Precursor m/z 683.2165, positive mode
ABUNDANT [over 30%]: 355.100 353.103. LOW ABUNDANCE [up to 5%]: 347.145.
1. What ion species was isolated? [2M+Na]+
2. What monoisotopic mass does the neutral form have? 330.1135
3. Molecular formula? C18H19ClN2O2
4. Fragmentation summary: 353.103 C18H19ClN2NaO2+
5. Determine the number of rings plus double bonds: 10
6. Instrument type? Bruker timsTOF Pro 2
7. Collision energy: 40 eV
8. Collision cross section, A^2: 251.6
